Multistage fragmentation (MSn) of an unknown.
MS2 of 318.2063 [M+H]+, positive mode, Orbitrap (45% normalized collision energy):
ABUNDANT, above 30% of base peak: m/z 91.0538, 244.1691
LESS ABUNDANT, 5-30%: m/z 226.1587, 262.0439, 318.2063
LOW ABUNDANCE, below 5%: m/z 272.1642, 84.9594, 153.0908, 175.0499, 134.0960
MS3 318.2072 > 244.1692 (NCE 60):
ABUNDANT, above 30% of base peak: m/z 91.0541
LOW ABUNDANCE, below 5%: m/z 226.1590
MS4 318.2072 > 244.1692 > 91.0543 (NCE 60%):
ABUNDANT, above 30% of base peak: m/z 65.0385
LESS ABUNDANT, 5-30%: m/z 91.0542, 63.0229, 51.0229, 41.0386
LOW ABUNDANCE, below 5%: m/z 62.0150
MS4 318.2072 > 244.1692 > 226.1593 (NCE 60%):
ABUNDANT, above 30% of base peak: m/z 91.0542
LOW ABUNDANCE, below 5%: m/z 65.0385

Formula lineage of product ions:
C19H28NO3+ -(C3H6O2)-> C16H22NO+ -(C9H15NO)-> C7H7+
C19H28NO3+ -(C3H6O2)-> C16H22NO+ -(H2O)-> C16H20N+
Q: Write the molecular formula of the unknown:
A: C19H27NO3
Q: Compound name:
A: ethyl 2-benzyl-6-hydroxyoctahydro-8a(1H)-isoquinolinecarboxylate
Q: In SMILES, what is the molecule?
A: CCOC(=O)C12CCC(O)CC1CCN(Cc1ccccc1)C2
